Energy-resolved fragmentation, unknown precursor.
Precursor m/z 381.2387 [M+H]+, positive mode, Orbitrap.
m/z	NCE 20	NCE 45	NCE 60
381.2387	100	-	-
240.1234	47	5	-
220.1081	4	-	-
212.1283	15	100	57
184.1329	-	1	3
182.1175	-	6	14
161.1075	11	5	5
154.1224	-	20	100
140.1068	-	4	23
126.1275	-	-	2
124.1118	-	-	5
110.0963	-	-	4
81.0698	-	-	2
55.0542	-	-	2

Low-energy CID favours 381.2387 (C20H33N2O5+), whereas high-energy CID favours 154.1224 (C9H16NO+).
- Peak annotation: 240.1234 C12H18NO4+, 212.1283 C11H18NO3+, 182.1175 C10H16NO2+, 154.1224 C9H16NO+, 140.1068 C8H14NO+
- Proposed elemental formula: C20H32N2O5
- Annotation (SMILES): CC1(C)CN(C(=O)COCC(=O)N2CC(C)(C)C3COCC32)C2COCC21
